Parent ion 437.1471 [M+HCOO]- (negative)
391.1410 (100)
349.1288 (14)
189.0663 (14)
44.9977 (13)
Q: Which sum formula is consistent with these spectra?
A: C21H20N4O4
Q: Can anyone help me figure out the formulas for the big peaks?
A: 391.1410 C21H19N4O4-
Q: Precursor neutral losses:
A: CH2O2 (formic acid from the adduct) to 391.1410
Q: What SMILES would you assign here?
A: COc1ccccc1NC(=O)Cc1noc(C2Cc3ccccc3N2C(C)=O)n1
Q: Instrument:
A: Orbitrap ID-X
Q: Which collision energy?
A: NCE 15
